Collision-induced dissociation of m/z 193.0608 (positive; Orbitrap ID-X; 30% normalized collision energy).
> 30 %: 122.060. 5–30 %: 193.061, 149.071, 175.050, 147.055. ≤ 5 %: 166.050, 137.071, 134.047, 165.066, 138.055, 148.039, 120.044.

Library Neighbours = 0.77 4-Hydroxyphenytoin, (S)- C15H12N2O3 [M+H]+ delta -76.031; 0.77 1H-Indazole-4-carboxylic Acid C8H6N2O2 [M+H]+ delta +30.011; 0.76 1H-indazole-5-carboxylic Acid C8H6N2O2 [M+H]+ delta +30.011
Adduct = [M+H]+
Candidate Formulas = C9H8N2O3 (+0.2 ppm), C7H10F2N2S (+1.3 ppm)
Formula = C9H8N2O3
Smiles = COc1ccc2c(C(=O)O)cnn2c1
